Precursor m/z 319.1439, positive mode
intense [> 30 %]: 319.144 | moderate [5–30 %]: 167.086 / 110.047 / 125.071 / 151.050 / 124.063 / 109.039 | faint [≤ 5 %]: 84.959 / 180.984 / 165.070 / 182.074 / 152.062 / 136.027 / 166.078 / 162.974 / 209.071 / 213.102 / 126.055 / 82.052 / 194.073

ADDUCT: [M+H]+
NEUTRAL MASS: 318.1368
FORMULA: C20H18N2O2
FRAGMENTS: 167.086 C13H11+; 125.071 C6H9N2O+; 110.047 C5H6N2O+
SMILES: COc1ccc(NC(=O)C(c2ccccc2)c2ccccc2)cn1
INSTRUMENT: Orbitrap ID-X
COLLISION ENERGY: NCE 20/45/60 merged
